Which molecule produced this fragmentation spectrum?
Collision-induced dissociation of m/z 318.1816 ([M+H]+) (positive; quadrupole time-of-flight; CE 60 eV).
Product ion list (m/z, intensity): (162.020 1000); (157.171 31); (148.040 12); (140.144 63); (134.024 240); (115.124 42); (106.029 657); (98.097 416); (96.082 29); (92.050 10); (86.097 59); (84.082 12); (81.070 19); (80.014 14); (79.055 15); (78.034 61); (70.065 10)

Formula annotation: C17H23N3O3
Structural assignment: [nH]1c(=O)oc2cccc(C(=O)NCC3CCCN(C(C)C)C3)c12
Which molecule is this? 2-oxo-N-{[1-(propan-2-yl)piperidin-3-yl]methyl}-2,3-dihydro-1,3-benzoxazole-4-carboxamide
